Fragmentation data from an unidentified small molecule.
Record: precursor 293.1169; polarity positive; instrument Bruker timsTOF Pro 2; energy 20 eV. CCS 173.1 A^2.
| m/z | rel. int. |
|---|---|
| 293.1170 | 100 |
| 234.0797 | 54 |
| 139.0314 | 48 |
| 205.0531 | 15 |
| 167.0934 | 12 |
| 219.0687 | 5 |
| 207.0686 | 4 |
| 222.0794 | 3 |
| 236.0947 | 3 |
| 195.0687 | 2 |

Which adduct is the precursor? [M+H]+
Computed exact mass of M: 292.1091
What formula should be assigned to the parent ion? C14H18ClN4O+
Annotated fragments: 234.0797 C12H13ClN3+; 205.0531 C11H10ClN2+; 139.0314 C8H8Cl+
Peak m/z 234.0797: C12H13ClN3+
From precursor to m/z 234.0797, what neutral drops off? C2H5NO
Which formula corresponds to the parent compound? C14H17ClN4O
How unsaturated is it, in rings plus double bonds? 8
Functional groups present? amide, aniline nitrogen, benzene ring, pyrazole, aryl chloride
Report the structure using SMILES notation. CNC(=O)Cn1cc(NCc2ccc(Cl)cc2C)cn1
